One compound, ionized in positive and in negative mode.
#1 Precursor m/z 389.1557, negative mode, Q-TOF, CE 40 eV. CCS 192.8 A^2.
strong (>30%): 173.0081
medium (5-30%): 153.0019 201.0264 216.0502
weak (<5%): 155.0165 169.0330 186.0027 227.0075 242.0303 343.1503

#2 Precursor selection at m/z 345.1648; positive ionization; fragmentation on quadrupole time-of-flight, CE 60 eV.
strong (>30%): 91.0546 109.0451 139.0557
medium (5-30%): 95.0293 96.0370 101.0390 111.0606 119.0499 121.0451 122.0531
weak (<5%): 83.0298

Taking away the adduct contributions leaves 344.1575 from 389.1557 as [M+HCOO]-, 344.1575 from 345.1648 as [M+H]+.
1. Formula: C16H25FN2O3S
2. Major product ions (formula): from the [M+HCOO]- precursor, 242.0303 C10H9FNO3S-, 216.0502 C9H11FNO2S-, 173.0081 C7H6FO2S-, 155.0165 C7H7O2S-, 153.0019 C7H5O2S-
3. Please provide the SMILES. C(C)(CC)(CC)NC(=O)NC(C)c1ccc(S(C)(=O)=O)c(F)c1
